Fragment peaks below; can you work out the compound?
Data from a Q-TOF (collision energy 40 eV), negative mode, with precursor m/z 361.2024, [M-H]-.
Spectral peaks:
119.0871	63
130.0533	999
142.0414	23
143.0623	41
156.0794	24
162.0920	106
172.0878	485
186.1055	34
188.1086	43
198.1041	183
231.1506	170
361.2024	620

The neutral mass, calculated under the [M-H]- assumption, is 361.2024 + 1.0073 = 362.2097 Da.
formula_candidates=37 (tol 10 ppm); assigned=C22H26N4O; error=-2.7 ppm; rdbe=12
Fragment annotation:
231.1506 C14H19N2O-, loss of C8H6N2
198.1041 C12H12N3-, loss of C10H13NO
172.0878 C10H10N3-, loss of C12H15NO
162.0920 C10H12NO-, loss of C12H13N3
130.0533 C8H6N2-, loss of C14H19N2O
Assigned: 2-{[4-(2,4,6-trimethylbenzoyl)piperazin-1-yl]methyl}-1H-1,3-benzodiazole / C22H26N4O / Cc1cc(C)c(C(=O)N2CCN(Cc3nc4ccccc4[nH]3)CC2)c(C)c1
